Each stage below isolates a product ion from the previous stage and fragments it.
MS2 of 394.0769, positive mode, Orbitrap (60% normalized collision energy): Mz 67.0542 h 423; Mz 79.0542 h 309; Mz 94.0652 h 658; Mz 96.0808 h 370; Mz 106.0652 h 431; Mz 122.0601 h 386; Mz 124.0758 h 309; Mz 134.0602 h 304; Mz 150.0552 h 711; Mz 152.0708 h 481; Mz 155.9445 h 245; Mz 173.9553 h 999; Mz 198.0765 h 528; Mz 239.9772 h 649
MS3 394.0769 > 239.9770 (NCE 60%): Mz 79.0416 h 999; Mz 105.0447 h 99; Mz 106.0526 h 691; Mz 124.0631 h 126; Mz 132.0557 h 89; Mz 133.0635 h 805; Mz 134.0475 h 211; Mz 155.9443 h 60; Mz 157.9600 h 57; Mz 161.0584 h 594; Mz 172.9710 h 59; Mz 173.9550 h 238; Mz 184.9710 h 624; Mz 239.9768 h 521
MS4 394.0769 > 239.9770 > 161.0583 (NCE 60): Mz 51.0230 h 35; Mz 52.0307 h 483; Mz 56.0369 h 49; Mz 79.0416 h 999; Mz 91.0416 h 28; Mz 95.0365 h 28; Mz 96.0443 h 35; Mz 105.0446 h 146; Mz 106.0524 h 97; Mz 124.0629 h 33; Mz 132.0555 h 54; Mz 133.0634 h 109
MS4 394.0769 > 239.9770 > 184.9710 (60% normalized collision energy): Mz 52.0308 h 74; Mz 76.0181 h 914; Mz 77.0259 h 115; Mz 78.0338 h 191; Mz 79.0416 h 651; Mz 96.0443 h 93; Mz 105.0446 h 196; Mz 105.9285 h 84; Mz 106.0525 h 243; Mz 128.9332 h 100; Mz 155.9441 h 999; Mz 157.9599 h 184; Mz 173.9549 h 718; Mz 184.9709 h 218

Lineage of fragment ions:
C17H21BrN3O3+ -(C9H14O2)-> C8H7BrN3O+ -(C2HNO)-> C6H6BrN2+
Q: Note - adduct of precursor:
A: [M+H]+
Q: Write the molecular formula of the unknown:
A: C17H20BrN3O3
Q: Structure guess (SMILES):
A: CC(C)N(C(=O)c1coc(C2CCOCC2)n1)c1ccc(Br)cn1
